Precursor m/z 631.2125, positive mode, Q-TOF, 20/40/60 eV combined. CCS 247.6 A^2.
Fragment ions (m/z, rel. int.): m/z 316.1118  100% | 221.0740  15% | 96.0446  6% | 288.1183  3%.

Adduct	[2M+H]+
Formula	C16H17N3O2S
Fragments	221.0740 C11H13N2OS+; 96.0446 C5H6NO+
Smiles	Cc1cc(Cn2cnc3sc4c(c3c2=O)CCC(C)C4)on1
